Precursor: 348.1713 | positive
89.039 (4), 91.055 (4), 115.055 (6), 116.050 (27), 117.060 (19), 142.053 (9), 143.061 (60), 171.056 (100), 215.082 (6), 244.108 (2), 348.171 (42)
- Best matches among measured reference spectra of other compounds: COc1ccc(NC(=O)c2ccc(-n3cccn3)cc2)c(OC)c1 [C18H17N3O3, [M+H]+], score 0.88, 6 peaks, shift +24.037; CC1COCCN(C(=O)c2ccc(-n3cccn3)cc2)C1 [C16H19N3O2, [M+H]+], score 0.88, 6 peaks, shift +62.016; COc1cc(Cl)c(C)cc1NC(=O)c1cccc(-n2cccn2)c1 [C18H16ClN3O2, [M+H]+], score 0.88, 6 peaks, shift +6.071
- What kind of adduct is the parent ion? [M+H]+
- Candidate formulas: C21H21N3O2 (+1.9 ppm), C12H27ClFN3O5 (+4.9 ppm), C14H18FN9O (+6.3 ppm), C11H25N9S2 (-9.8 ppm); 52 CHNOPSFCl formulas within 10 ppm
- What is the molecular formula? C21H21N3O2
- Which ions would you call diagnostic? 91.055 = benzyl/tropylium
- Calc. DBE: 13
- Please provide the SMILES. O=C(c1cccc(-n2cccn2)c1)N1CCOC(Cc2ccccc2)C1
- Instrument: Bruker timsTOF Pro 2
- Which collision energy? 20/40/60 eV combined
- CCS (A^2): 178.7
